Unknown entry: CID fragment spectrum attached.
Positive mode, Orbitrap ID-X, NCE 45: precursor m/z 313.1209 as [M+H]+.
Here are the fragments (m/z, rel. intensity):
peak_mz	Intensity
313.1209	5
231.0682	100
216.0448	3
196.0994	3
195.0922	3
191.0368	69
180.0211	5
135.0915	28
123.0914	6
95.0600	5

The [M+H]+ assignment implies a neutral mass of 313.1209 - 1.0073 = 312.1136 Da.
My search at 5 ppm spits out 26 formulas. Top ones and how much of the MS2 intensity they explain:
C12H22F2N2OS2 -1.7 ppm, 83%
C17H17ClN4 -1.8 ppm, 97%
C14H20N2O4S -2.4 ppm, 98%
C12H14F2N6O2 -3.2 ppm, 96%
C13H18FN4O2P -4.9 ppm, 96%
Coverage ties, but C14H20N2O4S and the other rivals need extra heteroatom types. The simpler C17H17ClN4 is right (-1.8 ppm; RDBE 11).
Formulas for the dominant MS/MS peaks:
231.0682 C13H12ClN2+, loss of C4H6N2
191.0368 C10H8ClN2+, loss of C7H10N2
135.0915 C8H11N2+, loss of C9H7ClN2
123.0914 C7H11N2+, loss of C10H7ClN2
95.0600 C5H7N2+, loss of C12H11ClN2
Spectrum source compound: Cc1cnn(CC2CN(c3ccc4cc(Cl)ccc4n3)C2)c1, C17H17ClN4.
